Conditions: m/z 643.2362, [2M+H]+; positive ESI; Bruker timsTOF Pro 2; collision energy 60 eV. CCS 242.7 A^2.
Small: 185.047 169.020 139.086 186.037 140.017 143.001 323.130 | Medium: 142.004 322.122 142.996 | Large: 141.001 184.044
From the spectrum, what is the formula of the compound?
C15H19N3O3S
Which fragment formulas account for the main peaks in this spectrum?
322.122 C15H20N3O3S+, 184.044 C8H10NO2S+, 141.001 C6H5O2S+
Double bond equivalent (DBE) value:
8
Substructure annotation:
amide, methoxy, morpholine, thiophene, pyrazole
Top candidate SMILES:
COc1ccsc1C(=O)N1CCOCC1c1c(C)n[nH]c1C
